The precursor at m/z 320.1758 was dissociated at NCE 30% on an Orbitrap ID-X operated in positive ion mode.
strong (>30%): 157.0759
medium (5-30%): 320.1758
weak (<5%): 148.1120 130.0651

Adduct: [M+H]+
Formula: C20H21N3O
Precursor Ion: C20H22N3O+
Fragments: 157.0759 C10H9N2+; 148.1120 C10H14N+
Smiles: n1(CC(=O)Nc2c(C)cc(C)cc2C)ccc(-c2ccccc2)n1
